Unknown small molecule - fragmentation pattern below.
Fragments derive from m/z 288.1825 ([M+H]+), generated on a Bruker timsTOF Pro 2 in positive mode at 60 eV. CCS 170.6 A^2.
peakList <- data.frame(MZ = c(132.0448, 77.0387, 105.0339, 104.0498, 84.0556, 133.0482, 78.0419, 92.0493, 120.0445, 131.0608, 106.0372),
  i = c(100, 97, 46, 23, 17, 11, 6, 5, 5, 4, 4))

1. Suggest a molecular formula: C15H21N5O
2. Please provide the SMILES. CCC(C)NC(=O)c1ccccc1NCc1nncn1C
3. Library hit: N-(butan-2-yl)-2-{[(4-methyl-4H-1,2,4-triazol-3-yl)methyl]amino}benzamide
